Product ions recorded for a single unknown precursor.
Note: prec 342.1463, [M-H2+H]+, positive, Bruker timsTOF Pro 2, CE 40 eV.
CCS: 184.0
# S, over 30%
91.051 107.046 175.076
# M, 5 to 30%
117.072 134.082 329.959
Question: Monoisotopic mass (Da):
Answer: 343.1532
Question: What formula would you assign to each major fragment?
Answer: 175.076 C11H11O2+; 117.072 C9H9+
Question: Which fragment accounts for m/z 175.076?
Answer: C11H11O2+
Question: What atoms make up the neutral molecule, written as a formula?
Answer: C18H21N3O4
Question: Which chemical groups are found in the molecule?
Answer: amide, methoxy, benzene ring, pyrazole
Question: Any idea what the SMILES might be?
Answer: COc1ccc(C(=O)NC2COCC2Oc2cn[nH]c2)cc1C1CC1
